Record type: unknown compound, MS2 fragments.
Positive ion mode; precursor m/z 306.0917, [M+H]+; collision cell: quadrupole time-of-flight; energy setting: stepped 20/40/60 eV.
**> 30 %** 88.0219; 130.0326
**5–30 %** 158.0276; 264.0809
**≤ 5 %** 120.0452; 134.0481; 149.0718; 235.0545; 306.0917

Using [M+H]+, the arithmetic 306.0917 - 1.0073 gives 305.0844 Da for M.
54 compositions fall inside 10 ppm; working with C14H15N3O3S (+3.3 ppm; RDBE 9).
Main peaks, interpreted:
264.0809 C12H14N3O2S+, loss of ketene (C2H2O)
149.0718 C8H9N2O+, loss of C6H7NO2S
130.0326 C5H8NOS+, loss of C9H8N2O2
88.0219 C3H6NS+, loss of C11H10N2O3
Parts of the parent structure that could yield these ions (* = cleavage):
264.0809 *N1CSCC1c1nc(-c2ccccc2OC)no1
130.0326 *C1CSCN1C(C)=O
88.0219 *C1CSCN1*
Identity: 1-{4-[3-(2-methoxyphenyl)-1,2,4-oxadiazol-5-yl]-1,3-thiazolidin-3-yl}ethan-1-one, C14H15N3O3S, structure COc1ccccc1-c1noc(C2CSCN2C(C)=O)n1.
